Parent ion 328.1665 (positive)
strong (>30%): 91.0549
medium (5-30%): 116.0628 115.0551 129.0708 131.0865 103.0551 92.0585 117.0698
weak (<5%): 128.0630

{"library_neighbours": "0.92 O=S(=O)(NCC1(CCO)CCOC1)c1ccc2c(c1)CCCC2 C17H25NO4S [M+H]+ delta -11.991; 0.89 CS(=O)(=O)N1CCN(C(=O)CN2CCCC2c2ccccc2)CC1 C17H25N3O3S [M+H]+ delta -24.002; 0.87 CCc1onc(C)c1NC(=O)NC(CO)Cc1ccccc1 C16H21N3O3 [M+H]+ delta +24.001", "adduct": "[M+H]+", "candidate_formulas": "C18H21N3O3 (+2.8 ppm), C12H23F2N3O5 (-4.1 ppm), C10H25N5O5S (+4.8 ppm); 35 CHNOPSFCl formulas within 10 ppm", "formula": "C18H21N3O3", "fragments": "131.0865 C10H11+, 129.0708 C10H9+, 116.0628 C9H8+, 115.0551 C9H7+, 91.0549 C7H7+", "diagnostic_ions": "91.0549 = benzyl/tropylium", "rdbe": "10", "smiles": "c1(C)nnc(C2CN(C(=O)C3(Cc4ccccc4)CC3)CCO2)o1", "instrument": "Bruker timsTOF Pro 2", "collision_energy": "60 eV", "ccs": "166.7"}
